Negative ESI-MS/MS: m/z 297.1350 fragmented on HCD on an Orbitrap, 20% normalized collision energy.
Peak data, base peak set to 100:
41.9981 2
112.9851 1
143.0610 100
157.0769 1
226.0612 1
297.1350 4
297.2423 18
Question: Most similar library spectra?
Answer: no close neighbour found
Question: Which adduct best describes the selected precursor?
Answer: [M-H]-
Question: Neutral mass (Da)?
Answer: 298.1430
Question: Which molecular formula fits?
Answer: C16H18N4O2
Question: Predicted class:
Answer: Carboxylic acids and derivatives / Amino acids, peptides, and analogues
Question: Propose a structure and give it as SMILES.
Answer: O=C(NCC(=O)N1CCCC1)Nc1ccc2cnccc2c1
